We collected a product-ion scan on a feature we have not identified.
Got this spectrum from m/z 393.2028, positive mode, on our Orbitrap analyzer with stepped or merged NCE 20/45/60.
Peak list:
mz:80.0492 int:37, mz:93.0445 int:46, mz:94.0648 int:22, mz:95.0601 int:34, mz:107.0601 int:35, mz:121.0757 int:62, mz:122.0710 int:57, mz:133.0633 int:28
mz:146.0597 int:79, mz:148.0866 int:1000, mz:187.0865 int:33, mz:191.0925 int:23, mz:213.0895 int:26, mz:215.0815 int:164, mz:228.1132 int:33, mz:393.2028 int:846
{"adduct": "[M+H]+", "formula": "C21H24N6O2", "smiles": "COc1cccc(-c2cc(C(=O)N(C)C3CN(c4ccc(C)nn4)C3)n(C)n2)c1"}
